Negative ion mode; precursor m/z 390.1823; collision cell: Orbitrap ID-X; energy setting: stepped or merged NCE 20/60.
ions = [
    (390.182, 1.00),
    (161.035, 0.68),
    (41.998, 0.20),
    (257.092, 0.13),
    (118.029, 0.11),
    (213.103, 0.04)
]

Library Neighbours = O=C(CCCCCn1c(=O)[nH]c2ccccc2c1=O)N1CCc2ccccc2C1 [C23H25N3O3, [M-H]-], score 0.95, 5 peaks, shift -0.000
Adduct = [M-H]-
Neutral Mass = 391.1896
Candidate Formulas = C23H25N3O3 (0.0 ppm), C16H31ClN5O2P (-2.1 ppm), C17H31Cl2N5O (-2.5 ppm), C18H34ClN3S2 (+3.3 ppm), C10H30ClN9O3S (+3.8 ppm); 37 CHNOPSFCl formulas within 5 ppm
Formula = C23H25N3O3
Diagnostic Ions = 41.998 = cyanate
Groups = ester; urea; benzene ring; indole
Smiles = CCOC(=O)Cc1ccc(NC(=O)N2CCc3cn(C)c4cccc(c34)C2)cc1
Name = ETHYL 2-(4-{[(1-METHYL-1,3,4,6-TETRAHYDRO-5H-AZEPINO[5,4,3-CD]INDOL-5-YL)CARBONYL]AMINO}PHENYL)ACETATE
